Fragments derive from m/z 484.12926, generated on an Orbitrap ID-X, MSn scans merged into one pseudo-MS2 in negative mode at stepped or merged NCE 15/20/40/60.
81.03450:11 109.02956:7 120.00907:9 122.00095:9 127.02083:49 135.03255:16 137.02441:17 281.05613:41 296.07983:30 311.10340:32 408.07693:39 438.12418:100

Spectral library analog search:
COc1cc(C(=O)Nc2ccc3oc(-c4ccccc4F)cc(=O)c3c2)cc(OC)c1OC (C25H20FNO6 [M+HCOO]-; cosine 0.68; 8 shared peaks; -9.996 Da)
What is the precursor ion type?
[M+HCOO]-
Which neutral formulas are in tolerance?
C19H23F2N5OS2 (-0.3 ppm), C21H21N5O4S (-0.8 ppm), C15H20F3N5O7 (-1.0 ppm), C15H27Cl2N7O2S (-3.1 ppm), C27H16F3N3 (+3.2 ppm); 116 CHNOPSFCl formulas within 5 ppm
Empirical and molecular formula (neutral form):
C21H21N5O4S
Fragment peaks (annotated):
438.12418 C21H20N5O4S-; 408.07693 C19H14N5O4S-
Q: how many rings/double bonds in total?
14
What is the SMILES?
CCc1nnc2sc(-c3ccc(NC(=O)c4cc(OC)c(OC)c(OC)c4)cc3)nn12
Compound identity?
N-[4-(3-ethyl[1,2,4]triazolo[3,4-b][1,3,4]thiadiazol-6-yl)phenyl]-3,4,5-trimethoxybenzamide
